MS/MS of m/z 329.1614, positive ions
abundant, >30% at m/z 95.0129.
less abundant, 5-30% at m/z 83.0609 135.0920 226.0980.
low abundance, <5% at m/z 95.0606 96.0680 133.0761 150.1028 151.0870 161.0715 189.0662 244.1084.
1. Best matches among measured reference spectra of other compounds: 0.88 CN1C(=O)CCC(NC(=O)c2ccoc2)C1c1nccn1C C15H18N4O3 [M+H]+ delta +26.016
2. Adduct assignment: [M+H]+
3. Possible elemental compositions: C17H20N4O3 (+1.8 ppm), C17H23ClF2N2 (+7.1 ppm), C15H30Cl2O3 (-9.4 ppm); 45 CHNOPSFCl formulas within 10 ppm
4. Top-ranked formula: C17H20N4O3
5. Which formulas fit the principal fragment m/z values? 135.0920 C8H11N2+, 95.0129 C5H3O2+, 83.0609 C4H7N2+
6. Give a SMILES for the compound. Cn1ccnc1C1C(NC(=O)c2ccoc2)CCC(=O)N1C1CC1
7. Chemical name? N-[(2R,3R)-1-cyclopropyl-2-(1-methyl-1H-imidazol-2-yl)-6-oxopiperidin-3-yl]furan-3-carboxamide
8. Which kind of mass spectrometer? Bruker timsTOF Pro 2
9. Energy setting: 40 eV
10. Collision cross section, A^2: 175.1
